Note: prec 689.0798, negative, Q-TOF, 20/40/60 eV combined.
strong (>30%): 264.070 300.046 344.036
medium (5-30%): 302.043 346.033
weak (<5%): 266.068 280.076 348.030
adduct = [2M-H]-
neutral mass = 345.0438
formula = C14H16ClNO5S
precursor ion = C28H31Cl2N2O10S2-
rdbe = 7
smiles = N(C1CCOC1C1CC1)S(=O)(=O)c1ccc(C(=O)O)c(Cl)c1
name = rac-2-chloro-4-{[(2R,3S)-2-cyclopropyloxolan-3-yl]sulfamoyl}benzoic acid
